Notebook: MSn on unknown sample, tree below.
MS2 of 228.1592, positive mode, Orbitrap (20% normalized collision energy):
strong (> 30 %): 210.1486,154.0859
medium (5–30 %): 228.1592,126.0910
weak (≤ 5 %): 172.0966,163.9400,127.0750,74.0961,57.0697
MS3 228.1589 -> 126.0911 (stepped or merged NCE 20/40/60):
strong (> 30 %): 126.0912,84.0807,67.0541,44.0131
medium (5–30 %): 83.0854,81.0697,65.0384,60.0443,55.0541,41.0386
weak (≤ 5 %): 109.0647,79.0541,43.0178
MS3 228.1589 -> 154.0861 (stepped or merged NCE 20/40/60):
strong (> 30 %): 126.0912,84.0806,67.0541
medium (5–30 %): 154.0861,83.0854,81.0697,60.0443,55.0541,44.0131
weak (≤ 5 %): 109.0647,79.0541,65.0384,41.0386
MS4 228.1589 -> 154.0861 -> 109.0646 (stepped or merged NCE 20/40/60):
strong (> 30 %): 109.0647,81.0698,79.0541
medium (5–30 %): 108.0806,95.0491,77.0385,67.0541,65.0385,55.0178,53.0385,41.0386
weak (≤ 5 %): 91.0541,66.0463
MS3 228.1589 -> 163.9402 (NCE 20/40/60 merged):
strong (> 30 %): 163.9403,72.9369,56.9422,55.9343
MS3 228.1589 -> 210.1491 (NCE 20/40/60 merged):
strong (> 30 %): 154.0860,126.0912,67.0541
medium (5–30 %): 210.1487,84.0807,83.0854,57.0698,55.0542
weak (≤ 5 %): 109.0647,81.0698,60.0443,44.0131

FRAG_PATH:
C12H22NO3+ -(C5H10O2)-> C7H12NO+
C12H22NO3+ -(C4H10O)-> C8H12NO2+ -(CH3NO)-> C7H9O+
C12H22NO3+ -(H2O)-> C12H20NO2+
Question: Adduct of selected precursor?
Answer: [M+H]+
Question: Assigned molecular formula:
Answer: C12H21NO3
Question: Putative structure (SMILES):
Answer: CC(C)(C)NC(=O)CC1(C(=O)O)CCCC1
Question: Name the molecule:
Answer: 1-[(tert-butylcarbamoyl)methyl]cyclopentane-1-carboxylic acid
